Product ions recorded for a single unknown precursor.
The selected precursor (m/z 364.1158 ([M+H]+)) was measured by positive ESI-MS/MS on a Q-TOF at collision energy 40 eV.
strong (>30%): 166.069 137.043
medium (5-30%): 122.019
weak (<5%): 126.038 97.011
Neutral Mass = 363.1075
Formula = C17H21N3O2S2
Rdbe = 9
Groups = amide, urea, thioether, benzene ring, thiophene
Smiles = CSc1ccc(CN(C)C(=O)CC(NC(N)=O)c2cccs2)cc1
